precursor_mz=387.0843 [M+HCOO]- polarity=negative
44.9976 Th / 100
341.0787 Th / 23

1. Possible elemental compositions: C18H18N2OS2 (+0.1 ppm), C10H20ClFN6S2 (-0.7 ppm), C15H16F2N2O3S (+3.3 ppm); 49 CHNOPSFCl formulas within 5 ppm
2. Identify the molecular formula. C18H18N2OS2
3. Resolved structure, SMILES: Cc1ccsc1CCC(=O)NCc1ccnc(-c2ccsc2)c1
4. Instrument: Orbitrap ID-X
5. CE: 20% (normalized)
